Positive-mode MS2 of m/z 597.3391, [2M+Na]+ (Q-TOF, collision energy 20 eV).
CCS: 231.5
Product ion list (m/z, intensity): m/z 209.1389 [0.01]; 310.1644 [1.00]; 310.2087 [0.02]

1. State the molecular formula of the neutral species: C15H21N5O
2. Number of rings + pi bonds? 8
3. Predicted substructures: urea; benzene ring
4. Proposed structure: Cc1cccc(C(C)NC(=O)N(C)Cc2nnc[nH]2)c1C
